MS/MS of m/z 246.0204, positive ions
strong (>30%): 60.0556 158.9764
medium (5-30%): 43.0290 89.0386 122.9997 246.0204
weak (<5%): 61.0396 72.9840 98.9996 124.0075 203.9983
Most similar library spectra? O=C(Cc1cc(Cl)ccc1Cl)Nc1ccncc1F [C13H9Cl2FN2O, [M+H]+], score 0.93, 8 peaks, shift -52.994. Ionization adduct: [M+H]+. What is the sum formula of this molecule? C9H9Cl2N3O. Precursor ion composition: C9H10Cl2N3O+. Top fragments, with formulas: 158.9764 C7H5Cl2+, 122.9997 C7H4Cl+, 89.0386 C7H5+, 60.0556 CH6N3+, 43.0290 CH3N2+. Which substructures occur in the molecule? guanidine, benzene ring, aryl chloride. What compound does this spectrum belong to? guanfacine. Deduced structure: C(=O)(Cc1c(Cl)cccc1Cl)N=C(N)N. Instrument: Orbitrap ID-X, MSn scans merged into one pseudo-MS2. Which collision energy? NCE 20/30/40/60 merged.
